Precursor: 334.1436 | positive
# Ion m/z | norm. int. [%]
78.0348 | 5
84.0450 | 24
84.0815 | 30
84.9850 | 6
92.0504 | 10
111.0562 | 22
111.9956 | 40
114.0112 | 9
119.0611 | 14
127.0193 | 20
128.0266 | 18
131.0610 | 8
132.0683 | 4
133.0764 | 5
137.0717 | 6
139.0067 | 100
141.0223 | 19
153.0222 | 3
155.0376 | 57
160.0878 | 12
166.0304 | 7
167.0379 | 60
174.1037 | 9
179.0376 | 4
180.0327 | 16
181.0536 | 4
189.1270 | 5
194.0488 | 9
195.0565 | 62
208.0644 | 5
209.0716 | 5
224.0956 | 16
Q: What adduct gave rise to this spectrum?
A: [M+H]+
Q: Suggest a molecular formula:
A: C16H20ClN5O
Q: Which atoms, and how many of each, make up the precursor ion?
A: C16H21ClN5O+
Q: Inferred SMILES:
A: Cc1cc(O)nc(C(C)N2CCN(c3ccncc3Cl)CC2)n1
Q: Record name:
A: 2-{1-[4-(3-chloropyridin-4-yl)piperazin-1-yl]ethyl}-6-methylpyrimidin-4-ol
Q: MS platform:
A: Bruker timsTOF Pro 2
Q: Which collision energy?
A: 60 eV
Q: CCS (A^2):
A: 180.8
